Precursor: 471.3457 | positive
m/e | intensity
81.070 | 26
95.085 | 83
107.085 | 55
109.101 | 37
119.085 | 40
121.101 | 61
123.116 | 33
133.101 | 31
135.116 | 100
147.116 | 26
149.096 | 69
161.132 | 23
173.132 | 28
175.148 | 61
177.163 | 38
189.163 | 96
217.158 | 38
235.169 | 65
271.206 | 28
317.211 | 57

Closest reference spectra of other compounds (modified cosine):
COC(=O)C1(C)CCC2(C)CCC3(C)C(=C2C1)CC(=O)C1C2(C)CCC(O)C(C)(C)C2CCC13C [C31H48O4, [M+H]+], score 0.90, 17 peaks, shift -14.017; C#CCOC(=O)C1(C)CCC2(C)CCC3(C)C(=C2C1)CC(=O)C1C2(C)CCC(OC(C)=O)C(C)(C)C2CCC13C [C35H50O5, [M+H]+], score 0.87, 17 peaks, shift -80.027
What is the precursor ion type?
[M+H]+
Neutral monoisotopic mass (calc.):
470.3396
Formulas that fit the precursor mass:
C28H48F2OS (-2.1 ppm), C30H46O4 (-2.5 ppm), C25H49F3O2S (-4.5 ppm); 25 CHNOPSFCl formulas within 5 ppm
Molecular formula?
C30H46O4
Give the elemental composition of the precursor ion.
C30H47O4+
Classification:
Lipids and lipid-like molecules > Prenol lipids > Triterpenoids
Structural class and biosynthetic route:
Terpenoids > Triterpenoids
SMILES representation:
CC1(C(=O)O)CCC2(C)CCC3(C)C(=CC(=O)C4C5(C)CCC(O)C(C)(C)C5CCC43C)C2C1
Most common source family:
Fabaceae
Which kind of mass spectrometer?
Orbitrap ID-X
Which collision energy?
45% (normalized)
